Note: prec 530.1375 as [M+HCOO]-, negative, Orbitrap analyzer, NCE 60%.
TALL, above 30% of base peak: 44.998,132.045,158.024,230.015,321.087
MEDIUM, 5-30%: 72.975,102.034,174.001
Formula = C27H23N3O4S
Fragments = 132.045 C8H6NO-; 72.975 C2HOS-
Smiles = COc1cccc(Cn2c(SCC(=O)NCc3ccccc3)nc3c(oc4ccccc43)c2=O)c1
